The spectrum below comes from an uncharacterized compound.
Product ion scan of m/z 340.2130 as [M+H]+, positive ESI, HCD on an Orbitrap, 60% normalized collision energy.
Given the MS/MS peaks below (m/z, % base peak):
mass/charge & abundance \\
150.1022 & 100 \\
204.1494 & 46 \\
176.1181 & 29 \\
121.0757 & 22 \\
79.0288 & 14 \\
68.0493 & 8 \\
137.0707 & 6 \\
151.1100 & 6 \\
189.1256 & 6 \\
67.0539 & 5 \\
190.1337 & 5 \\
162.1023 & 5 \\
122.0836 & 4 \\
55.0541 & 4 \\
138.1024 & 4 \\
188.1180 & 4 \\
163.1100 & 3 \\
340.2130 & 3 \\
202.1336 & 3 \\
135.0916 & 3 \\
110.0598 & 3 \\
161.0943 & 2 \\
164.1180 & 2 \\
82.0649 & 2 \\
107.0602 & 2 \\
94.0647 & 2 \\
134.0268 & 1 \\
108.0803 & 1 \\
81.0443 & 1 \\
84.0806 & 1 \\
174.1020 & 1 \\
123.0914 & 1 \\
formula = C19H25N5O
name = 4-(3-{[(6-cyclopropylpyridazin-3-yl)oxy]methyl}pyrrolidin-1-yl)-2-(propan-2-yl)pyrimidine
smiles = C(Oc1ccc(C2CC2)nn1)C1CCN(c2ccnc(C(C)C)n2)C1
